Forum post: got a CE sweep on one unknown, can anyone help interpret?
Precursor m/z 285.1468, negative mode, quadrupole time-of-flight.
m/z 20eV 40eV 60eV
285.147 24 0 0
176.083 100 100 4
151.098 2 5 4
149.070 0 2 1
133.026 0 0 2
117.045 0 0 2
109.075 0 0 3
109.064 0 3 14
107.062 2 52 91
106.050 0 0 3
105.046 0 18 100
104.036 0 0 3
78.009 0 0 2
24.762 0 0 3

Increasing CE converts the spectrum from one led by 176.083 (C9H10N3O-) to one led by 105.046 (C6H5N2-).
Adduct: [M-H]-
Assign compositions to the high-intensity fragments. 176.083 C9H10N3O-, 107.062 C6H7N2-, 105.046 C6H5N2-
Molecular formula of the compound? C14H18N6O
Structure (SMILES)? CCc1nnc2n1CCN(C(=O)c1n[nH]c3c1CCC3)C2
